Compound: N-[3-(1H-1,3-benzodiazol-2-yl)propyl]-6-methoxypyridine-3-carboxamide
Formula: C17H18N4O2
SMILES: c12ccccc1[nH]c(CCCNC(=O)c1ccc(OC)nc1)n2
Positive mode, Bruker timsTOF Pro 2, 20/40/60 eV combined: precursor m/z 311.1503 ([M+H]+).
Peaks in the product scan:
tall (above 30% of base peak)	136.040 [C7H6NO2+]	159.092 [C10H11N2+]	311.151 [C17H19N4O2+]
medium (5-30%)	93.021	95.013	108.045 [C6H6NO+]
short (below 5%)	80.049 [C5H6N+]	92.050 [C6H6N+]	131.061 [C8H7N2+]	293.140 [C17H17N4O+]
Collision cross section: 178.5
